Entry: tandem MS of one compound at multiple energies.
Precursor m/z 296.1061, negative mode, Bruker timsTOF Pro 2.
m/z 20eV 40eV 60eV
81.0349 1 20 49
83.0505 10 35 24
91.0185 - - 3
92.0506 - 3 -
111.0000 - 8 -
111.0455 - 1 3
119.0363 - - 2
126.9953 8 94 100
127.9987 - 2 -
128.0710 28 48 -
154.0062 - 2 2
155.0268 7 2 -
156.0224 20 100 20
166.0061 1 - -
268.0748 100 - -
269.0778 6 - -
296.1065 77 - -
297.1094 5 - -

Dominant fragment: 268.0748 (C13H15ClNO3-) at low energy, 126.9953 (C6H4ClO-) at high energy.
{"adduct": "[M-H]-", "fragments": "268.0748 C13H15ClNO3-; 156.0224 C7H7ClNO-; 128.0710 C6H10NO2-; 126.9953 C6H4ClO-; 83.0505 C5H7O-; 81.0349 C5H5O-", "formula": "C15H20ClNO3", "smiles": "C(NC(=O)C1(O)CCCC1)c1ccc(Cl)cc1OCC"}
